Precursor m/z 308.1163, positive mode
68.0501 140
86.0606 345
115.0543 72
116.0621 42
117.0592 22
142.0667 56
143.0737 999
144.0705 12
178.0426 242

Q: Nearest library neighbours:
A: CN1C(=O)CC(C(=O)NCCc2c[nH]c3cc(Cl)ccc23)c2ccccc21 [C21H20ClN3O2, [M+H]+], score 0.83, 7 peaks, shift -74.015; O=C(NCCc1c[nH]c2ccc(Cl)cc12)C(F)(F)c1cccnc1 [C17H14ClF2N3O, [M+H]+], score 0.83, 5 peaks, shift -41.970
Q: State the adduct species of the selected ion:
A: [M+H]+
Q: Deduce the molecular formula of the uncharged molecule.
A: C15H18ClN3O2
Q: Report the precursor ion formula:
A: C15H19ClN3O2+
Q: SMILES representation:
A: C1(C(=O)NCCc2c[nH]c3ccc(Cl)cc23)CC(O)CN1
Q: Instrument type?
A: Bruker timsTOF Pro 2
Q: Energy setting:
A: 60 eV
Q: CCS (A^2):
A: 166.7
